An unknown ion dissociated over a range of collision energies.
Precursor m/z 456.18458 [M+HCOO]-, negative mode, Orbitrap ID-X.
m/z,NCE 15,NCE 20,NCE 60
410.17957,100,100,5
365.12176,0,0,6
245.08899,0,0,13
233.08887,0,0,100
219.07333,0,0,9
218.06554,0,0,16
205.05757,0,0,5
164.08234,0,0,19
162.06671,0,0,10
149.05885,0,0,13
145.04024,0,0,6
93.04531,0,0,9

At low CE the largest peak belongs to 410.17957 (C22H22F2N5O-); by high CE, 233.08887 (C13H11F2N2-) is largest.
{"formula": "C22H23F2N5O", "smiles": "n1cc(-c2ccc(F)c(F)c2)[nH]c1C1CCN(c2ncccc2C(=O)N(C)C)CC1"}
